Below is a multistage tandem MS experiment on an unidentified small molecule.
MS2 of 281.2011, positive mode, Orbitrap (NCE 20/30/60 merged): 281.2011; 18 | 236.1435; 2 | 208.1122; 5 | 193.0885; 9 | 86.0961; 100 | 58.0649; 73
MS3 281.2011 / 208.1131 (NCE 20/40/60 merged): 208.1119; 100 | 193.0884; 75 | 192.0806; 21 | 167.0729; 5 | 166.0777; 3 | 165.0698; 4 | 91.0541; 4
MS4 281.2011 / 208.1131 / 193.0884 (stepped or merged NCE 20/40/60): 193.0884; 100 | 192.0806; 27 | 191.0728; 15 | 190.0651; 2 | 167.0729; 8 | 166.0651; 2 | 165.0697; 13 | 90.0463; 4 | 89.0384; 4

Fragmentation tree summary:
C19H25N2+, minus C4H11N gives C15H14N+, minus CH3 gives C14H11N+
1. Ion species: [M+H]+
2. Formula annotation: C19H24N2
3. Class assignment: Benzazepines / Dibenzazepines
4. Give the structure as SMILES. CN(C)CCCN1c2ccccc2CCc2ccccc21
5. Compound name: imipramine
